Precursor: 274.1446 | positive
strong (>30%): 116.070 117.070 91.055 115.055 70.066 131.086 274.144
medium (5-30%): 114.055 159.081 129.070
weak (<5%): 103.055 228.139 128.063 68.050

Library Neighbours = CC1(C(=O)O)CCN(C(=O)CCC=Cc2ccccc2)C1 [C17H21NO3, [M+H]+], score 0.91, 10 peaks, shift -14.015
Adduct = [M+H]+
Candidate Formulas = C11H22F3NOS (-0.4 ppm), C9H19N7OS (+0.5 ppm), C8H21ClFN5O2 (+2.0 ppm), C16H19NO3 (+3.0 ppm), C11H20ClN5O (+6.2 ppm); 14 CHNOPSFCl formulas within 10 ppm
Formula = C16H19NO3
Diagnostic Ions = 91.055 = benzyl/tropylium, 70.066 = pyrrolinium (proline/pyrrolidine immonium)
Rdbe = 8
Smiles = C=CC(CC(=O)N1CCCC1C(=O)O)c1ccccc1
Instrument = Bruker timsTOF Pro 2
Collision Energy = stepped 20/40/60 eV
Ccs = 162.2
